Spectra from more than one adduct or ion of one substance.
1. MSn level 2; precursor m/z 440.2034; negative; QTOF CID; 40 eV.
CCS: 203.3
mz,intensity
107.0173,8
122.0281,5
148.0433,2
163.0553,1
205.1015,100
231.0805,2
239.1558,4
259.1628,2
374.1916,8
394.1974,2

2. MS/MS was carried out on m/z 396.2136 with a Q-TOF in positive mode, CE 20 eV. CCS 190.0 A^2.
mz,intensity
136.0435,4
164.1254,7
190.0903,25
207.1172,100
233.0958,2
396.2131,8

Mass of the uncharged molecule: 395.2052 from 440.2034 as [M+HCOO]-, 395.2063 from 396.2136 as [M+H]+.
What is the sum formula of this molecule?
C17H31F2N3O3S
Major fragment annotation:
from the [M+H]+ precursor, 190.0903 C8H16NO2S+; 164.1254 C8H16F2N+; 136.0435 C4H10NO2S+
Candidate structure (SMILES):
CCCS(=O)(=O)N1CCC(NC(=O)NC(C)C2CCC(F)(F)CC2)CC1
